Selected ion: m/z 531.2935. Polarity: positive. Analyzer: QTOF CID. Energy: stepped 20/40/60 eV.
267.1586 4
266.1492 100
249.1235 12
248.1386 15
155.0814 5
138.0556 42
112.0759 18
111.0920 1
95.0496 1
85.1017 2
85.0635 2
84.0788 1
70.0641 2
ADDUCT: [2M+H]+
FORMULA: C13H19N3O3
GROUPS: amide, lactam
NAME: 2-ethyl-5-methyl-N-(2-methyl-6-oxopiperidin-3-yl)-1,3-oxazole-4-carboxamide
SMILES: CCc1nc(C(=O)NC2CCC(=O)NC2C)c(C)o1
